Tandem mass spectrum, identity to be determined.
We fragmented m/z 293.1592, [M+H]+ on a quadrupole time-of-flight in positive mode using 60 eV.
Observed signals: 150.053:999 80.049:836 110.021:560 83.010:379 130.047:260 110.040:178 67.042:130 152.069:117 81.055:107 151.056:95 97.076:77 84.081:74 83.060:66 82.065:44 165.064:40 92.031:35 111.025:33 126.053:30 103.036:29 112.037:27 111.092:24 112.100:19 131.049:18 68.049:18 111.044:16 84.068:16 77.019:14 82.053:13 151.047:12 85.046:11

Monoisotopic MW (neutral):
292.1511
Product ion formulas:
152.069 C6H9F3N+, 150.053 C6H7F3N+, 130.047 C6H6F2N+, 110.040 C6H5FN+, 110.021 C3H3F3N+, 83.010 C2H2F3+, 80.049 C5H6N+, 67.042 C4H5N+
What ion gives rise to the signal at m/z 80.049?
C5H6N+
Neutral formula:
C12H19F3N4O
Ring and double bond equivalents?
4
Detected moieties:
tertiary amine; pyrrolidine; trifluoromethyl
Tentative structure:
C1(N(C)Cc2noc(CC)n2)CCN(CC(F)(F)F)C1
